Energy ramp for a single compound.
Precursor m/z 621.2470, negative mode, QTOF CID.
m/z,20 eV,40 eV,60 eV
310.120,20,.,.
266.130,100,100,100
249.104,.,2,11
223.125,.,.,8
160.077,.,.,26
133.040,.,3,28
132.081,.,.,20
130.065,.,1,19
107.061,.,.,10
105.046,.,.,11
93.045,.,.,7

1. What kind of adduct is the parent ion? [2M-H]-
2. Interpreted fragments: 310.120 C17H16N3O3-, 266.130 C16H16N3O-, 249.104 C16H13N2O-, 160.077 C10H10NO-, 133.040 C7H5N2O-, 132.081 C9H10N-, 130.065 C9H8N-, 105.046 C6H5N2-
3. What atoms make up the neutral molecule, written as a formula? C17H17N3O3
4. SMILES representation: C1Cc2ccccc2C(C(=O)O)N1C(=O)CCc1ccncn1
